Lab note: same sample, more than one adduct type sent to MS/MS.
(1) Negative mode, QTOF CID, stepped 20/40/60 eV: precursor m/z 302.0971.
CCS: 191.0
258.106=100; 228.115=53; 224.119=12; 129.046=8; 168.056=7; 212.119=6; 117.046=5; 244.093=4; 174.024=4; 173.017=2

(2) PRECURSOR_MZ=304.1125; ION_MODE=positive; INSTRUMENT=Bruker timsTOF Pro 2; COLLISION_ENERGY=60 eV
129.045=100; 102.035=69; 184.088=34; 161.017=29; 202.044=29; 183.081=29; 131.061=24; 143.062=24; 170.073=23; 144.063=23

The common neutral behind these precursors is 303.1044 from 302.0971 as [M-H]-; 303.1052 from 304.1125 as [M+H]+.
1. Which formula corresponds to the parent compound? C15H17N3O2S
2. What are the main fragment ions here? from the [M-H]- precursor, 258.106 C14H16N3S-; 244.093 C13H14N3S-; 212.119 C13H14N3-; 168.056 C10H6N3-; 129.046 C8H5N2-
3. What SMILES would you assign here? O=C(O)CSc1nc2ccccc2nc1N1CCCCC1
